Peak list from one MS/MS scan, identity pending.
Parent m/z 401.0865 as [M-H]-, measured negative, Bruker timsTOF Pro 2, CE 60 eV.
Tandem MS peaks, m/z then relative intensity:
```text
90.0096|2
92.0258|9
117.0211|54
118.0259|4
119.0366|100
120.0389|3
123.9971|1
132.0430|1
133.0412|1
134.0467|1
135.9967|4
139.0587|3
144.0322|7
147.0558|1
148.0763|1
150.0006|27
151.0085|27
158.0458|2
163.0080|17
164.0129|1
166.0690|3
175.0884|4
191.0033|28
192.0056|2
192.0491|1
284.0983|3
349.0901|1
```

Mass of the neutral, [M-H]- basis: 401.0865 + 1.0073 = 402.0938 Da
220 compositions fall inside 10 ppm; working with C17H18N6O2S2 (+1.3 ppm; RDBE 12).
Explaining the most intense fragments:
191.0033 C7H3N4OS-, loss of C10H14N2OS
163.0080 C6H3N4S-, loss of C11H14N2O2S
151.0085 C5H3N4S-, loss of C12H14N2O2S
150.0006 C7H4NOS-, loss of C10H13N5OS
135.9967 C5H2N3S-, loss of C12H15N3O2S
119.0366 C5H3N4-, loss of C12H14N2O2S2
117.0211 C5HN4-, loss of C12H16N2O2S2
Proposed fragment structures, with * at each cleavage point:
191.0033 *C(=O)CSc1ncnc2[nH]cnc12
163.0080 *CSc1ncnc2[nH]cnc12
151.0085 *Sc1ncnc2[nH]cnc12
119.0366 *c1ncnc2[nH]cnc12
Final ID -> CC1CCc2c(sc(NC(=O)CSc3ncnc4[nH]cnc34)c2C(N)=O)C1 | C17H18N6O2S2
FYI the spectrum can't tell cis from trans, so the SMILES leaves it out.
